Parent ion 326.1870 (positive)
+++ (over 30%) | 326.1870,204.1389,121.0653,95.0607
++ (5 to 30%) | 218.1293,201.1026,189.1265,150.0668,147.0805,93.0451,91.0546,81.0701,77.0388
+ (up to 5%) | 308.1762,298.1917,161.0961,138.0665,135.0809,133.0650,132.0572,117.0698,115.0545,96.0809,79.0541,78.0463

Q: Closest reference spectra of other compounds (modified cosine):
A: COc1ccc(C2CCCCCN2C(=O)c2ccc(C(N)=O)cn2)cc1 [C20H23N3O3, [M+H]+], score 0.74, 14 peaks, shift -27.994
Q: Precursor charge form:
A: [M+H]+
Q: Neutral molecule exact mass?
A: 325.1790
Q: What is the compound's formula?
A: C19H23N3O2
Q: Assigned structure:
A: n1ccc(C(=O)N2CCCCCC2c2ccc(OC)cc2)nc1C
Q: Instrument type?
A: Bruker timsTOF Pro 2
Q: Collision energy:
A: 20/40/60 eV combined
Q: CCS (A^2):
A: 172.7
